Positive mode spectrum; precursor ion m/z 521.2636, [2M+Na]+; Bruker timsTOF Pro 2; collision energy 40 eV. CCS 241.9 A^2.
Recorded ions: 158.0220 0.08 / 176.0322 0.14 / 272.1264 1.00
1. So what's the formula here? C14H19NO3
2. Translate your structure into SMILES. c1cc(C(=O)OCC2CCCCC2)c(=O)[nH]c1C
